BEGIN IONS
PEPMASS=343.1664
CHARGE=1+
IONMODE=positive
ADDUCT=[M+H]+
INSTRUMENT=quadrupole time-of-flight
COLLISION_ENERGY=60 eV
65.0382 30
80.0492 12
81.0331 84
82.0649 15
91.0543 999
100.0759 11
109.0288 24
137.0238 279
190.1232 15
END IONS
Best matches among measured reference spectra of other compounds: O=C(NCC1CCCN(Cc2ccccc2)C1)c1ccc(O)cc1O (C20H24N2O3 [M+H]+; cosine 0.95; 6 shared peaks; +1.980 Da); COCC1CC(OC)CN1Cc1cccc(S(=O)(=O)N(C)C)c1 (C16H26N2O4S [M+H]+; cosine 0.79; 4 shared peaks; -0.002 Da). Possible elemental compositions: C19H28ClFS (+2.0 ppm), C19H22N2O4 (+3.4 ppm), C9H21ClF2N10 (-4.7 ppm), C9H24Cl2N10 (+8.4 ppm); 56 CHNOPSFCl formulas within 10 ppm. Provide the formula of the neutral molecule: C19H22N2O4. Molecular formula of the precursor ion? C19H23N2O4+. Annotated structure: O=C(NCC1CC(O)CN1Cc1ccccc1)c1ccc(O)cc1O.
